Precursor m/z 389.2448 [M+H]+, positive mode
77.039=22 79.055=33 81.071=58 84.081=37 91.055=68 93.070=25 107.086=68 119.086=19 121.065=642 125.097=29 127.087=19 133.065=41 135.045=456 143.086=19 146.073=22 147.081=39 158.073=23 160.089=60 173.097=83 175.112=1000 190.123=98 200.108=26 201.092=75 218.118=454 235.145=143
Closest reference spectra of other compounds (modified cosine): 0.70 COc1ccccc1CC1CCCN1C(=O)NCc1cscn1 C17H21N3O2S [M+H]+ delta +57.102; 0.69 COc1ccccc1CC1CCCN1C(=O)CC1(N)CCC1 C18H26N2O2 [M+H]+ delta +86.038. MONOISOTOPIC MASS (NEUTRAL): 388.2362. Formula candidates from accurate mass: C22H32N2O4 (+3.4 ppm), C11H32N8O7 (-4.8 ppm), C17H33ClN6O2 (+5.6 ppm), C21H35F2O2P (+8.4 ppm); 45 CHNOPSFCl formulas within 10 ppm. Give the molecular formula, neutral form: C22H32N2O4. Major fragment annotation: 235.145 C13H19N2O2+; 218.118 C13H16NO2+; 175.112 C12H15O+; 135.045 C8H7O2+; 121.065 C8H9O+. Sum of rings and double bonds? 8. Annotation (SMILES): COc1cccc(C2CC(C)CN2C(=O)NC2CCOC3(CCOCC3)C2)c1. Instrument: Bruker timsTOF Pro 2. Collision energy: 40 eV. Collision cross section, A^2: 195.4.
